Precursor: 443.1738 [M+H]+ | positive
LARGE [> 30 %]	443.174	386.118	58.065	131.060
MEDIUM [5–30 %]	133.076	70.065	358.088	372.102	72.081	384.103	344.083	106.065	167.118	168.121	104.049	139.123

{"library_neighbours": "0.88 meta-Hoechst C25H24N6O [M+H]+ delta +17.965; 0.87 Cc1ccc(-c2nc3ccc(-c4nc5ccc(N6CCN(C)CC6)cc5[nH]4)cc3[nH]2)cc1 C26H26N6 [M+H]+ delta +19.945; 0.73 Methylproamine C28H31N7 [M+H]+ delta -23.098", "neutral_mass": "442.1673", "candidate_formulas": "C20H28F2N4OS2 (-1.7 ppm), C25H23ClN6 (-1.7 ppm), C19H27FN4O5S (-4.7 ppm); 111 CHNOPSFCl formulas within 5 ppm", "formula": "C25H23ClN6", "rdbe": "17", "class": "Benzimidazoles / Phenylbenzimidazoles", "groups": "tertiary amine, aniline nitrogen, benzene ring, piperazine, imidazole, aryl chloride", "smiles": "CN1CCN(c2ccc3nc(-c4ccc5nc(-c6ccc(Cl)cc6)[nH]c5c4)[nH]c3c2)CC1", "name": "2'-(4-Chlorophenyl)-6-(4-methylpiperazin-1-yl)-1H,3'H-2,5'-bibenzimidazole", "instrument": "Orbitrap ID-X", "collision_energy": "merged NCE 20/60"}
